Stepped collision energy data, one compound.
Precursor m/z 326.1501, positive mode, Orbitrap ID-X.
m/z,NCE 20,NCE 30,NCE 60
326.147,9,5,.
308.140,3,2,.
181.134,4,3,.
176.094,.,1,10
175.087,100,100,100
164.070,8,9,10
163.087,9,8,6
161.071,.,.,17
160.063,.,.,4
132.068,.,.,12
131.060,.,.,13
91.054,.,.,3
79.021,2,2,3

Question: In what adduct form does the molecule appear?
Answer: [M+H]+
Question: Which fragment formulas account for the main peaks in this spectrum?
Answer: 175.087 C10H11N2O+, 161.071 C9H9N2O+, 132.068 C8H8N2+, 131.060 C8H7N2+
Question: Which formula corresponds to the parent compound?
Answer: C18H19N3O3
Question: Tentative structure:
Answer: Cc1ccc(C(=O)O)cc1NCc1ccc2c(c1)n(C)c(=O)n2C
